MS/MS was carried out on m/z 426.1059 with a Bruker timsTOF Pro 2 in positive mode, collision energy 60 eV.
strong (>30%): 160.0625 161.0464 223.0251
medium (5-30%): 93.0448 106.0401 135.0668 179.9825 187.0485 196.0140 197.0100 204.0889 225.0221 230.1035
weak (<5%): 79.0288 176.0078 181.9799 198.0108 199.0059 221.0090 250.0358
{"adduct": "[M+H]+", "neutral_mass": "425.0979", "fragments": "223.0251 C8H7ClF3N2+; 161.0464 C7H5N4O+; 93.0448 C5H5N2+", "formula": "C17H15ClF3N7O", "rdbe": "12", "smiles": "Cc1ccnc2nc(C(=O)N3CCN(c4ncc(C(F)(F)F)cc4Cl)CC3)nn12"}
